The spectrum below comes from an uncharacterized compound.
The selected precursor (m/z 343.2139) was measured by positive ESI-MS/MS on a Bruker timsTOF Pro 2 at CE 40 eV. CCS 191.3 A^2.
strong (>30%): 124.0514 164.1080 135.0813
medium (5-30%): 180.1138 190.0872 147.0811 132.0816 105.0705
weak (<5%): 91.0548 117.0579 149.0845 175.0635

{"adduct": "[M+H]+", "neutral_mass": "342.2056", "precursor_ion": "C19H27N4O2+", "fragments": "190.0872 C11H12NO2+; 180.1138 C9H14N3O+; 164.1080 C10H14NO+; 147.0811 C10H11O+; 135.0813 C9H11O+; 132.0816 C9H10N+; 124.0514 C5H6N3O+; 105.0705 C8H9+", "diagnostic_ions": "91.0548 = benzyl/tropylium", "formula": "C19H26N4O2", "rdbe": "9", "groups": "methoxy; urea; benzene ring; pyrazole", "smiles": "CCC(C)n1nc(NC(=O)N2CCc3c(cccc3OC)C2)cc1C"}
